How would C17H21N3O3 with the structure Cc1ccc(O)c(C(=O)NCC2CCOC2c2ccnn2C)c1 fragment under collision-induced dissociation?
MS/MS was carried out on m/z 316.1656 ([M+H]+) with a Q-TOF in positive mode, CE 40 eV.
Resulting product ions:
#1 135.0443 / 100 (C8H7O2+)
#2 153.1026 / 78 (C8H13N2O+)
#3 165.1026 / 20 (C9H13N2O+)
#4 123.0924 / 14 (C7H11N2+)
#5 135.0925 / 9 (C8H11N2+)
#6 122.0841 / 8 (C7H10N2+)
